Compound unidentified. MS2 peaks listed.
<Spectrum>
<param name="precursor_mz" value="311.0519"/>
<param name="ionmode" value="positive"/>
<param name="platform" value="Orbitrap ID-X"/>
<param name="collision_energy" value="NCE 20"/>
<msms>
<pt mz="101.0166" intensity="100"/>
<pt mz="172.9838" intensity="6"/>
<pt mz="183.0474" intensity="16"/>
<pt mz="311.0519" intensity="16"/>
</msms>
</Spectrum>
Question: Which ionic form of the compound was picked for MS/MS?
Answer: [M+H]+
Question: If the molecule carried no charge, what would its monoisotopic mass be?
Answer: 310.0446
Question: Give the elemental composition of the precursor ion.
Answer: C13H15N2O3S2+
Question: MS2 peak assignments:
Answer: 183.0474 C9H11O2S+; 172.9838 C5H5N2OS2+; 101.0166 C3H5N2S+
Question: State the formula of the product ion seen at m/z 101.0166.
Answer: C3H5N2S+
Question: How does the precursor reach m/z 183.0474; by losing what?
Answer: C4H4N2OS
Question: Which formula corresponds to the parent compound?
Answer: C13H14N2O3S2
Question: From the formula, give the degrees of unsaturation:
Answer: 8
Question: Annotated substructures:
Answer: amide, methoxy, thioether, benzene ring, thiazole
Question: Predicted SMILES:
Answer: COc1cccc(SCC(=O)Nc2nccs2)c1OC
